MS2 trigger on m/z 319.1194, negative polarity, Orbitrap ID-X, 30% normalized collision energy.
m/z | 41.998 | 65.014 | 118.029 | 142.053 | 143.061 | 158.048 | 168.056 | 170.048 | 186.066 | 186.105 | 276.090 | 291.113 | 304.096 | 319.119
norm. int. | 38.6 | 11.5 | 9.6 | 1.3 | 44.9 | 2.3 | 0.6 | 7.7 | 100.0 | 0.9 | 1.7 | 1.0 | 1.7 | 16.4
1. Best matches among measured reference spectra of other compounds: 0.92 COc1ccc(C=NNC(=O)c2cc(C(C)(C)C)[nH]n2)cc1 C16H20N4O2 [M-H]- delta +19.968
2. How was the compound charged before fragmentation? [M-H]-
3. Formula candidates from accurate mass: C15H20ClF3N2 (-0.1 ppm), C18H16N4O2 (-2.0 ppm), C15H25FO2S2 (-4.1 ppm); 26 CHNOPSFCl formulas within 5 ppm
4. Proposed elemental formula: C18H16N4O2
5. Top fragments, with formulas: 186.066 C10H8N3O-, 143.061 C9H7N2-, 118.029 C7H4NO-, 65.014 C3HN2-, 41.998 CNO-
6. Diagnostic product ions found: 41.998 = cyanate
7. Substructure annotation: amide, methoxy, benzene ring, pyrazole
8. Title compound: 5-Phenyl-2H-pyrazole-3-carboxylic acid (4-methoxy-benzylidene)-hydrazide
9. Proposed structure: COc1ccc(C=NNC(=O)c2cc(-c3ccccc3)n[nH]2)cc1
